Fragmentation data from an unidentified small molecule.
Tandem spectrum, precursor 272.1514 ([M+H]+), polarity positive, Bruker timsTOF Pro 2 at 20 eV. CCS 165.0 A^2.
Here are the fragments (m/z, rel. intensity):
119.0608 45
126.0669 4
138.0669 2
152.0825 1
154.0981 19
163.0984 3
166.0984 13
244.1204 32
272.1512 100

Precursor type [M+H]+; M(neutral) = 272.1514 - 1.0073 = 271.1441 Da.
Of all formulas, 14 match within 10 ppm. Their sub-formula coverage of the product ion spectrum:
C11H18FN5O2 -1.2 ppm, 100%
C6H19ClFN9 +1.9 ppm, 81%
C14H17N5O +3.0 ppm, 100%
Tied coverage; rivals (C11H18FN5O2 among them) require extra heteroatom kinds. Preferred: C14H17N5O, +3.0 ppm, RDBE 9.
Assigned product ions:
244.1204 C12H14N5O+, loss of ethylene (C2H4)
166.0984 C8H12N3O+, loss of C6H6N2
154.0981 C7H12N3O+, loss of C7H6N2
126.0669 C5H8N3O+, loss of C9H10N2
119.0608 C7H7N2+, loss of C7H11N3O
Matched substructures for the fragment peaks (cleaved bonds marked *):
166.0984 *CN(C)c1cc(OCC)ncn1
154.0981 *N(C)c1cc(OCC)ncn1
126.0669 *Oc1cc(N(*)C)ncn1
119.0608 *Cc1cnn(CC#C)c1
Identified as C#CCn1cc(CN(C)c2cc(OCC)ncn2)cn1 (molecular formula C14H17N5O).
